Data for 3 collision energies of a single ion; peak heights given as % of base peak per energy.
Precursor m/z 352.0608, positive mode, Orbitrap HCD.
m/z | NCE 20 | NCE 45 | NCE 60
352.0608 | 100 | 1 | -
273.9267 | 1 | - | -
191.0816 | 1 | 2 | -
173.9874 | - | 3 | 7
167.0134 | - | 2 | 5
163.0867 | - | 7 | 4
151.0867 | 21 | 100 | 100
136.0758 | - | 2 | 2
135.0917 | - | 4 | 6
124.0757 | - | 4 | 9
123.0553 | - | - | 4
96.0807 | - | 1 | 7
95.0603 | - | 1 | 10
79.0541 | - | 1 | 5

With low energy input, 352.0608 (C16H16Cl2N3O2+) is the prominent product ion; with high energy input, 151.0867 (C8H11N2O+) is.
Determine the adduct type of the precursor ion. [M+H]+
Can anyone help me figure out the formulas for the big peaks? 151.0867 C8H11N2O+
What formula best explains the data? C16H15Cl2N3O2
Annotated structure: O=C(Cn1cnc2c(c1=O)CCCC2)Nc1ccc(Cl)c(Cl)c1
Chemical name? N-(3,4-dichlorophenyl)-2-(4-oxo-3,4,5,6,7,8-hexahydroquinazolin-3-yl)acetamide
